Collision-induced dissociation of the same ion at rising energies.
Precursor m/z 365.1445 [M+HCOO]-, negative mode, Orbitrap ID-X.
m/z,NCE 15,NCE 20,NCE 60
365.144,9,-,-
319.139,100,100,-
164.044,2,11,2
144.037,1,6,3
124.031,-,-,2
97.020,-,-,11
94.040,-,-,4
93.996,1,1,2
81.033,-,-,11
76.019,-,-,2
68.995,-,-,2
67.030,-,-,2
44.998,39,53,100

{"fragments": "319.139 C13H18F3N4O2-; 164.044 C5H5F3N3-; 81.033 C3H3N3-", "formula": "C13H19F3N4O2", "smiles": "CC1(C)CC(NC(=O)Nc2cnn(CC(F)(F)F)c2)CCO1"}
